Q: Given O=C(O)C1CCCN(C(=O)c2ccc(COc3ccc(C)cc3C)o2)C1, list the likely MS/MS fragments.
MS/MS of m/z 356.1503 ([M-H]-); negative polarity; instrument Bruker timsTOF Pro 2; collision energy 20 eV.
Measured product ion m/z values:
moz 121.0659; height 4; id C8H9O- / moz 191.0951; height 23; id C11H13NO2- / moz 192.1025; height 7; id C11H14NO2- / moz 235.0847; height 100; id C12H13NO4- / moz 312.1598; height 22; id C19H22NO3- / moz 356.1496; height 94; id C20H22NO5-
CCS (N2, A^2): 196.9
